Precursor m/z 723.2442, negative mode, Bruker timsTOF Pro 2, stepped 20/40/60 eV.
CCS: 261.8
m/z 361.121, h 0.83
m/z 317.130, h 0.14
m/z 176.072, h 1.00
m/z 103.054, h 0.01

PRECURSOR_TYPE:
[2M-H]-
Neutral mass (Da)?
362.1267
Which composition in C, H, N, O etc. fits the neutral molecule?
C21H18N2O4
What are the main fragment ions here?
361.121 C21H17N2O4-, 317.130 C20H17N2O2-, 176.072 C10H10NO2-
Which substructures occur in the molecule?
carboxylic acid, amide, benzene ring
Please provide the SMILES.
O=C(O)C1Cc2ccccc2CN1C(=O)Cc1coc(-c2ccccc2)n1
